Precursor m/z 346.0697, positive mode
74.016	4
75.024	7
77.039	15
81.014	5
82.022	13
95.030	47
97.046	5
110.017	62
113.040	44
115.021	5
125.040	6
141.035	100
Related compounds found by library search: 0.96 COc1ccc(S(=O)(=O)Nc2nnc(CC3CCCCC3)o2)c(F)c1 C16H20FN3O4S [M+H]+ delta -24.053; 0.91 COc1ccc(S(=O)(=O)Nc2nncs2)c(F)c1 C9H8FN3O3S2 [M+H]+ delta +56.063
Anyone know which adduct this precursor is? [M+H]+
Possible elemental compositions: C10H17FNO9P (-0.2 ppm), C13H16FN3O3S2 (+2.1 ppm), C12H21ClFNO3S2 (-3.2 ppm), C15H14F3NO3S (-6.4 ppm), C21H7N5O (-7.6 ppm); 103 CHNOPSFCl formulas within 10 ppm
Elemental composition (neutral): C13H16FN3O3S2
Give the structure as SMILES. COc1ccc(S(=O)(=O)Nc2nnc(C(C)(C)C)s2)c(F)c1
What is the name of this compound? N-(5-tert-butyl-1,3,4-thiadiazol-2-yl)-2-fluoro-4-methoxybenzene-1-sulfonamide
Which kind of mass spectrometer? Bruker timsTOF Pro 2
Energy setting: 60 eV
CCS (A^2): 175.1
